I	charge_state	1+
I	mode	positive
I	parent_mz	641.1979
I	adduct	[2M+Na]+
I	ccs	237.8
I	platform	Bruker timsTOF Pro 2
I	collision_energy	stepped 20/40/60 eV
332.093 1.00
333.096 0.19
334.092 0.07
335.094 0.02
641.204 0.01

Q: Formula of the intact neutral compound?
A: C15H19NO4S
Q: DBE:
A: 7
